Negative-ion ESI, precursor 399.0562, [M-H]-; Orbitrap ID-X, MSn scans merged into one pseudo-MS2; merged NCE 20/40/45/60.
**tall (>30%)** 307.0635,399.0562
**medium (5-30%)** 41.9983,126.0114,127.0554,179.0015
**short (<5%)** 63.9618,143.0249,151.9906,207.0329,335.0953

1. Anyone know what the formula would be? C20H17ClN2O3S
2. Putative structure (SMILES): c1ccc(C(=O)Nc2ccc(Cl)c(N3CCCS3(=O)=O)c2)c2ccccc12
